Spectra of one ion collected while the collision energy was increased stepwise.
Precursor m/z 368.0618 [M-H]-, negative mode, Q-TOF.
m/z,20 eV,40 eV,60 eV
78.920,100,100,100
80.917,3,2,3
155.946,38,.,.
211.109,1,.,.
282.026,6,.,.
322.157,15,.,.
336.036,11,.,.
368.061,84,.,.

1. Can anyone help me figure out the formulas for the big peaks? 336.036 C14H15BrN3O2-; 155.946 C5H3BrN-; 78.920 Br-
2. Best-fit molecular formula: C15H20BrN3O3
3. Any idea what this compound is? 3-bromo-N-[1-(3-methoxypropanoyl)piperidin-4-yl]pyridine-4-carboxamide
4. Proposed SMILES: C1(NC(=O)c2ccncc2Br)CCN(C(=O)CCOC)CC1
